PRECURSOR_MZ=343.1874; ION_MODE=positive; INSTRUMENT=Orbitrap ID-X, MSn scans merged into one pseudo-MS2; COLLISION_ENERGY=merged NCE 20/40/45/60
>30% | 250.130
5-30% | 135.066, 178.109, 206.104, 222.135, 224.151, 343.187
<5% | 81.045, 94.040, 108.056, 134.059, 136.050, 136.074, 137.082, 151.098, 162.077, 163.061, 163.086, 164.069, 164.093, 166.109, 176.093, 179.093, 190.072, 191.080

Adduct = [M+H]+
Neutral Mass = 342.1804
Formula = C17H22N6O2
Groups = urea, benzene ring, morpholine, pyrimidine
Smiles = N1(c2ncc(NC(=O)Nc3ccccc3)c(N(C)C)n2)CCOCC1
